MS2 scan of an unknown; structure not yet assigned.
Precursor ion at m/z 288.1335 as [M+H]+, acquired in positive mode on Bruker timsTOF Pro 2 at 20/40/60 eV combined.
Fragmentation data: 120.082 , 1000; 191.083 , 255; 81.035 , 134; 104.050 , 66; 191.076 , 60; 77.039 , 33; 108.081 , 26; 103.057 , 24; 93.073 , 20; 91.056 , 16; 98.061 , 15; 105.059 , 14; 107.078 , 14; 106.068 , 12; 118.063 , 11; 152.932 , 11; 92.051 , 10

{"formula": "C15H17N3O3", "smiles": "CN(CC(=O)NC(=O)NCc1ccco1)c1ccccc1"}
